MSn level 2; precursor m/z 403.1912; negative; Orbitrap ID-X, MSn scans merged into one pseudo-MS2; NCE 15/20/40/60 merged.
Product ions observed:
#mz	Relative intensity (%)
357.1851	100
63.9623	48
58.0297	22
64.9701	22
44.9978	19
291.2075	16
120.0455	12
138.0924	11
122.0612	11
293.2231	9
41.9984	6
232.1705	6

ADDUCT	[M+HCOO]-
PRECURSOR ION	C18H31N2O6S-
FORMULA	C17H30N2O4S
RDBE	4
SMILES	CC(=O)N1CC2(C1)C(C(=O)NC(C)(C)CC(C)(C)C)CCS2(=O)=O
